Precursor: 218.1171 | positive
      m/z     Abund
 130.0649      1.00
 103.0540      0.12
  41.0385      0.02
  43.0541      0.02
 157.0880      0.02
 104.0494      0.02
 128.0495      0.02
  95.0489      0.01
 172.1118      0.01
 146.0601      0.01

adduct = [M+H]+
candidate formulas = C8H16ClN5 (+1.8 ppm), C13H15NO2 (-2.1 ppm), C8H15F4NO (+3.9 ppm)
formula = C13H15NO2
fragments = 130.0649 C9H8N+
diagnostic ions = 130.0649 = indolylmethyl (quinolinium)
smiles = c1c(CC(=O)O)c2ccccc2n1C(C)C
instrument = Orbitrap ID-X
collision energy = NCE 60
